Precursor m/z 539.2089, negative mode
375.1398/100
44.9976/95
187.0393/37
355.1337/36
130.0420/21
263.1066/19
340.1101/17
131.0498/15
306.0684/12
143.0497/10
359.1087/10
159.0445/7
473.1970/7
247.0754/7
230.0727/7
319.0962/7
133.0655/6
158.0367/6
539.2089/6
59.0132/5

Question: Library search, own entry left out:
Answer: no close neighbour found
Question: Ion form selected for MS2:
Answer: [M+HCOO]-
Question: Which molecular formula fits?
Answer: C26H32F2O7
Question: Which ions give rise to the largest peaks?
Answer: 131.0498 C9H7O-, 130.0420 C9H6O-, 44.9976 CHO2-
Question: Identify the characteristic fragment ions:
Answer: 59.0132 = acetate or sugar cross-ring ion
Question: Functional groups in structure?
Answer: ester, ketone, alcohol, steroid-type tetracycle
Question: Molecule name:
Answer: fluocinonide
Question: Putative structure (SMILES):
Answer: CC(=O)OCC(=O)C12OC(C)(C)OC1CC1C3CC(F)C4=CC(=O)C=CC4(C)C3(F)C(O)CC12C
Question: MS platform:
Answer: Orbitrap ID-X, MSn scans merged into one pseudo-MS2
Question: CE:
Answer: stepped or merged NCE 20/30/40/60
